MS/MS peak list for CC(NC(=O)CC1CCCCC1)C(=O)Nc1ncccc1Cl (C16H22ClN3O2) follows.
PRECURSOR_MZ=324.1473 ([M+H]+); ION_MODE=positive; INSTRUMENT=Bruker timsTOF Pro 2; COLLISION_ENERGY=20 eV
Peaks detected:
97.102 2 C7H13+
125.097 3 C8H13O+
129.022 100 C5H6ClN2+
168.139 27 C10H18NO+
196.134 32 C11H18NO2+
200.059 5 C8H11ClN3O+
324.148 8 C16H23ClN3O2+
CCS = 178.3
